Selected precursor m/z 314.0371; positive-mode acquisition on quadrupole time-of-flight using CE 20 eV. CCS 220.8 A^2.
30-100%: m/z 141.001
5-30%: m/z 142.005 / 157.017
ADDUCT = [M+H]+
FORMULA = C12H12ClN3O3S
GROUPS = carboxylic acid; amide; thiophene; pyrazole; aryl chloride
SMILES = Cc1c(Cl)c(C(=O)NCc2ccc(C(=O)O)s2)nn1C
NAME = 5-{[(4-chloro-1,5-dimethyl-1H-pyrazol-3-yl)formamido]methyl}thiophene-2-carboxylic acid
